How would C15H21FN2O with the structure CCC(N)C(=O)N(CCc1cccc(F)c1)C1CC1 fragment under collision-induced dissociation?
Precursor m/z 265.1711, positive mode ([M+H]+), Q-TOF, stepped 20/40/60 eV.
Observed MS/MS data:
265.1722	5	C15H22FN2O+
180.1187	100	C11H15FN+
123.0611	39	C8H8F+
103.0545	31	C8H7+
77.0385	12	C6H5+
70.0651	3	C4H8N+
